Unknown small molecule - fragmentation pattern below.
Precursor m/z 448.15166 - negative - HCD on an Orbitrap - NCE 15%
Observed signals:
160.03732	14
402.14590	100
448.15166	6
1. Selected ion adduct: [M+HCOO]-
2. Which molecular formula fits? C18H24F3N3O2S
3. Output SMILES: c1(NC(=O)NCC2(N3CCSCC3)CCOCC2)cccc(C(F)(F)F)c1
